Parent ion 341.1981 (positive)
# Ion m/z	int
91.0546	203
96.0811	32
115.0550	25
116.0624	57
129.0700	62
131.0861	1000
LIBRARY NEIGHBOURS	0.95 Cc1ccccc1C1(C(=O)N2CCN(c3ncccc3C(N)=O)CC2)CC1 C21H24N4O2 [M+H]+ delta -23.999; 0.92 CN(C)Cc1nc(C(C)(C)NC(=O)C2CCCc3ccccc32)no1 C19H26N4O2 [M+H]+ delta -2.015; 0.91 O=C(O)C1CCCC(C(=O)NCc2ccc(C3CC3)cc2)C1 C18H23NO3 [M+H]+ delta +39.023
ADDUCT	[M+H]+
FORMULA	C19H24N4O2
PRECURSOR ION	C19H25N4O2+
SMILES	Cc1ccccc1C1(C(=O)N2CCCC(O)(Cn3ccnn3)C2)CC1
NAME	1-[1-(2-methylphenyl)cyclopropanecarbonyl]-3-[(1H-1,2,3-triazol-1-yl)methyl]piperidin-3-ol
INSTRUMENT	Bruker timsTOF Pro 2
COLLISION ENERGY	40 eV
CCS	177.8
